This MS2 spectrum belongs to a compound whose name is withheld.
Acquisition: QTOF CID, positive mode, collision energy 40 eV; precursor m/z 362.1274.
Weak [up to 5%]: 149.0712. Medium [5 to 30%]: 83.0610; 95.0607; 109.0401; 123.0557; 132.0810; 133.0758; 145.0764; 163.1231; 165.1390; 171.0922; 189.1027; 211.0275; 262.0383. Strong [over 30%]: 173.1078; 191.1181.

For [M+H]+ the neutral molecule weighs 362.1274 - 1.0073 = 361.1201.
Taking C18H20ClN3O3 from the 89 candidates at 10 ppm (+2.2 ppm error, RDBE 10).
Proposed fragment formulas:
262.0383 C12H9ClN3O2+, loss of C6H12O
191.1181 C11H15N2O+, loss of C7H6ClNO2
173.1078 C11H13N2+, loss of C7H8ClNO3
123.0557 C6H7N2O+, loss of C12H14ClNO2
109.0401 C5H5N2O+, loss of C13H16ClNO2
Each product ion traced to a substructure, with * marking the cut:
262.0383 *C(=O)c1cc(NC(=O)c2cn(C)nc2*)ccc1Cl
191.1181 *C(=O)c1cn(C)nc1C1CCCCC1
109.0401 *C(=O)c1cn(C)nc1*
Compound: c1(C2CCCCC2)nn(C)cc1C(=O)Nc1ccc(Cl)c(C(=O)O)c1; Formula: C18H20ClN3O3
